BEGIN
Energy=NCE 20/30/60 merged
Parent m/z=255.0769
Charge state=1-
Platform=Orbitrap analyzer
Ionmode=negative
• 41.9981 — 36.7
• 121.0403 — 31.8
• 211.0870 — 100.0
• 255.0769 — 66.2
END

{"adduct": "[M-H]-", "neutral_mass": "256.0848", "candidate_formulas": "C11H16ClF3O (0.0 ppm), C10H16F3O2P (+0.7 ppm), C14H12N2O3 (-2.4 ppm), C9H21ClN2S2 (+2.8 ppm), C7H9FN8O2 (+3.6 ppm); 11 CHNOPSFCl formulas within 5 ppm", "formula": "C14H12N2O3", "diagnostic_ions": "41.9981 = cyanate", "groups": "carboxylic acid, amide, benzene ring, pyridine", "smiles": "O=C(O)c1cccc(CNC(=O)c2ccccn2)c1"}
